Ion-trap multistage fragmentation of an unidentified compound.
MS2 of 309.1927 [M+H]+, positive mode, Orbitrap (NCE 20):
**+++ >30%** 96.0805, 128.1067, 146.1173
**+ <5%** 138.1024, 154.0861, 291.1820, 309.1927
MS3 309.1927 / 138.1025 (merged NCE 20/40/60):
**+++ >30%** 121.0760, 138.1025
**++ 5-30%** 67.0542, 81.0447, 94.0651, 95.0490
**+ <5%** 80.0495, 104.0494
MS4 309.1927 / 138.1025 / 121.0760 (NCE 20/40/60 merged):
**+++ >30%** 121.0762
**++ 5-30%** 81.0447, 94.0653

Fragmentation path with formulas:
C15H25N4O3+, minus C8H13NO3 gives C7H12N3+, minus H3N gives C7H9N2+
{"formula": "C15H24N4O3", "smiles": "COCC1(O)CCN(C(=O)NC2CCc3[nH]ncc3C2)CC1"}
